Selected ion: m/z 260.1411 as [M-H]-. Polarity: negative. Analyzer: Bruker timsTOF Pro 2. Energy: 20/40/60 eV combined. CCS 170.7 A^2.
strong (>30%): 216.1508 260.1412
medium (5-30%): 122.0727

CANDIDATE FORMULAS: C7H19N9S (-0.1 ppm), C14H19N3O2 (+2.5 ppm), C9H19F4N3O (+7.5 ppm); 8 CHNOPSFCl formulas within 10 ppm
FORMULA: C14H19N3O2
SMILES: CCc1cc(N2CC(C(=O)O)C(C3CC3)C2)ncn1
NAME: rac-(3R,4R)-4-cyclopropyl-1-(6-ethylpyrimidin-4-yl)pyrrolidine-3-carboxylic acid
